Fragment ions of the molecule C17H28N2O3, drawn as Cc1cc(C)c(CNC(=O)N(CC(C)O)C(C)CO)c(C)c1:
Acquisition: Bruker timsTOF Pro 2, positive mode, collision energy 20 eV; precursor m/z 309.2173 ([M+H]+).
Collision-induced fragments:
strong (>30%): 134.118 [C6H16NO2+] 133.102 [C10H13+]
medium (5-30%): 160.097 [C7H14NO3+] 116.108 [C6H14NO+]
